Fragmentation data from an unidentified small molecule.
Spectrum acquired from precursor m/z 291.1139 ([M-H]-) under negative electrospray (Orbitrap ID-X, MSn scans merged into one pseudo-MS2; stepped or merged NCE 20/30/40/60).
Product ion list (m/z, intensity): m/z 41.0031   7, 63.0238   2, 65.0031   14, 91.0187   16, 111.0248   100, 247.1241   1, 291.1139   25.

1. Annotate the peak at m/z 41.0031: C2HO-
2. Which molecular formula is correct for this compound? C15H17FN2O3
3. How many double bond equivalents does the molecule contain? 8
4. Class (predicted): Benzoic acids and derivatives
5. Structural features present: carboxylic acid; benzene ring; pyrazole; aryl fluoride
6. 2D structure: Cc1n[nH]c(C)c1CCCOc1cc(C(=O)O)ccc1F
7. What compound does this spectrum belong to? Acoramidis
